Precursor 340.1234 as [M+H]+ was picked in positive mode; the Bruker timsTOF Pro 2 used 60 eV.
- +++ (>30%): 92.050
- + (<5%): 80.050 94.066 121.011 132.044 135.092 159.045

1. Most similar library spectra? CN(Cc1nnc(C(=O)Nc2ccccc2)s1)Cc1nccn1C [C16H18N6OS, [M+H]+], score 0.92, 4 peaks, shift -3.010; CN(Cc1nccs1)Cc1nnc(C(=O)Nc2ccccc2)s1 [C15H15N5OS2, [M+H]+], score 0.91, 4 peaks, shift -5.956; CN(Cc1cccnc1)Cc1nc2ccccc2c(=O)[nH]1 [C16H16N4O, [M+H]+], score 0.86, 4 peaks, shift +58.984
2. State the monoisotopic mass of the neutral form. 339.1154
3. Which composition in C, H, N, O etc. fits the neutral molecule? C17H17N5OS
4. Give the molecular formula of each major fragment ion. 94.066 C6H8N+, 92.050 C6H6N+
5. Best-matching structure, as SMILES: n1nc(C(=O)Nc2ccccc2)sc1CN(C)Cc1cccnc1
